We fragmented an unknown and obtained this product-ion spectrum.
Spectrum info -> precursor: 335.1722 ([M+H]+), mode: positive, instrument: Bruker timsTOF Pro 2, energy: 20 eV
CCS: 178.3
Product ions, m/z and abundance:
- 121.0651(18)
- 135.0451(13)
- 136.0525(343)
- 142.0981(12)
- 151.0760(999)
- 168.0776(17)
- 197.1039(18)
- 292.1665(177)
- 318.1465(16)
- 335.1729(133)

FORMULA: C16H22N4O4
SMILES: COCCn1ccc(NC(=O)NCc2cccc(OC)c2OC)n1
